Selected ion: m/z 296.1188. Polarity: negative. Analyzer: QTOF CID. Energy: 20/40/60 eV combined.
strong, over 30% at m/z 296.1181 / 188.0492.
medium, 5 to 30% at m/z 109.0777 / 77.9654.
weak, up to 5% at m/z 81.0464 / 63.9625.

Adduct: [M-H]-
Formula: C12H19N5O2S
Smiles: c1c(C(C)NS(=O)(=O)c2c(C)nn(C)c2C)cnn1C
